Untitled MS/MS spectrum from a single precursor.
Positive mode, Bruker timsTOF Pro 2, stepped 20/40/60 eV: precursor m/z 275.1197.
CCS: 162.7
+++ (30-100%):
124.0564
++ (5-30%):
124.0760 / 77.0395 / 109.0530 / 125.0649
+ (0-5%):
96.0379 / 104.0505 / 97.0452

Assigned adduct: [M+H]+. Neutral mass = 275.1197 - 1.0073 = 274.1124 Da.
formula_candidates=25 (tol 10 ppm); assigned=C15H15FN2O2; error=+2.4 ppm; rdbe=9
Key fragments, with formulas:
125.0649 C7H8FN+, loss of C8H8NO2
124.0760 C7H10NO+, loss of C8H6FNO
124.0564 C7H7FN+, loss of C8H9NO2
Substructures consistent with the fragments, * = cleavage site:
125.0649 *CNc1ccccc1F
124.0760 *Nc1ccccc1OC
124.0564 *CNc1ccccc1F
Note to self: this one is COc1ccccc1NC(=O)CNc1ccccc1F, C15H15FN2O2.
